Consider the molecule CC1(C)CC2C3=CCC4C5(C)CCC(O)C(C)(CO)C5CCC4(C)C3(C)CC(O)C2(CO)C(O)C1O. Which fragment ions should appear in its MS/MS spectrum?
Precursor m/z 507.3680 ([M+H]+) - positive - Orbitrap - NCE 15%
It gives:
207.1736:15 223.1689:16 229.1585:10 247.1689:15 263.1634:8 336.0975:14 405.3139:7 417.3145:8 423.3251:10 435.3252:26 441.3364:14 453.3359:59 471.3460:100 489.3568:20 507.3679:9
